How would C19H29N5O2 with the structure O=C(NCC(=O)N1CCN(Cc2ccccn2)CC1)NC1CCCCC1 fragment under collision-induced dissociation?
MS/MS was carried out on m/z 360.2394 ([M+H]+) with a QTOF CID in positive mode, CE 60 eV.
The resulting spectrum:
| m/z | rel. int. |
|---|---|
| 70.066 | 14 |
| 80.050 | 13 |
| 84.068 | 16 |
| 92.050 | 56 |
| 94.065 | 12 |
| 98.060 | 12 |
| 99.092 | 76 |
| 121.076 | 15 |
| 134.083 | 12 |
| 135.092 | 90 |
| 176.118 | 14 |
| 178.134 | 100 |
Ion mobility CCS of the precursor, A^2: 187.5
